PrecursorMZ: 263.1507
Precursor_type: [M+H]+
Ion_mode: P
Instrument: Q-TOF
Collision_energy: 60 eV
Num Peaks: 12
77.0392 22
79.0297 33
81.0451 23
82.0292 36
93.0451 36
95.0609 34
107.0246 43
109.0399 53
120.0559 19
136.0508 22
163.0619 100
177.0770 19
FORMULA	C13H18N4O2
RDBE	7
SMILES	Cc1noc2ncnc(N(C)CC3CCCOC3)c12
